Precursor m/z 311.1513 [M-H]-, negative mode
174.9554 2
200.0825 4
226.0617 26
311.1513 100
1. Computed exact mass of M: 312.1586
2. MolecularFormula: C17H20N4O2
3. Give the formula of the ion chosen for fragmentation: C17H19N4O2-
4. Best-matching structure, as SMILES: Cc1nc(-c2cccnc2)[nH]c(=O)c1CC(=O)NC(C)C1CC1
5. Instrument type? Orbitrap ID-X
6. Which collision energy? NCE 20%
